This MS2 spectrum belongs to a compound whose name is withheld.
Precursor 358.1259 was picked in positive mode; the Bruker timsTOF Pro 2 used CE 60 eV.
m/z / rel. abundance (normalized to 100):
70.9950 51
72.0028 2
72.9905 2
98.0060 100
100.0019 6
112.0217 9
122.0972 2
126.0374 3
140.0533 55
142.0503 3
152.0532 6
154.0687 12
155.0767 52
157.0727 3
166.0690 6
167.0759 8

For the [M+H]+ case the neutral comes to 358.1259 - 1.0073 = 357.1186 Da.
Accurate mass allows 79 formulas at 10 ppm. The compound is C15H23N3O3S2 (+1.5 ppm, 6 rings plus double bonds).
Assign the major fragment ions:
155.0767 C8H13NS+, loss of C7H11N2O3S
154.0687 C8H12NS+, loss of C7H12N2O3S
152.0532 C8H10NS+, loss of C7H14N2O3S
140.0533 C7H10NS+, loss of C8H14N2O3S
98.0060 C4H4NS+, loss of C11H20N2O3S
70.9950 C3H3S+, loss of C12H21N3O3S
So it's CC(C)c1noc(C(C)S(=O)(=O)Cc2csc(C(C)(C)C)n2)n1, which fits C15H23N3O3S2.
